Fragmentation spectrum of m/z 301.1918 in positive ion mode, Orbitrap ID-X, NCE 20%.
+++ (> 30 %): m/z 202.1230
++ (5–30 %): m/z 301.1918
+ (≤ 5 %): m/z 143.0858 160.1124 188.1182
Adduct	[M+H]+
Formula	C18H24N2O2
Smiles	CC(=O)N1CCC(C(=O)NC2CCC2)(c2ccccc2)CC1
